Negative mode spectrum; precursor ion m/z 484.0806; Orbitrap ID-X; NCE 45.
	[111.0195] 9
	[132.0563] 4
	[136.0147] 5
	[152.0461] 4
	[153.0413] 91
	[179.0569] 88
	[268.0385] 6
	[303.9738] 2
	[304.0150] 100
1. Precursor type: [M-H]-
2. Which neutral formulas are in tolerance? C20H17Cl2N9O2 (-0.7 ppm), C17H23Cl2F2N5O3S (+2.5 ppm), C16H18F3N3O11 (-3.0 ppm), C10H23Cl2F5N7O3P (-3.8 ppm), C11H24Cl2F2N9O2PS (+4.6 ppm); 207 CHNOPSFCl formulas within 5 ppm
3. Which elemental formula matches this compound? C20H17Cl2N9O2
4. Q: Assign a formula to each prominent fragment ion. 152.0461 C6H6N3O2-, 132.0563 C7H6N3-
5. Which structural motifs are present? nitro; benzene ring; pyridine; imidazole; pyrimidine; aryl chloride
6. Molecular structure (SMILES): Nc1nc(NCCNc2ncc(-n3ccnc3)c(-c3ccc(Cl)cc3Cl)n2)ccc1[N+](=O)[O-]
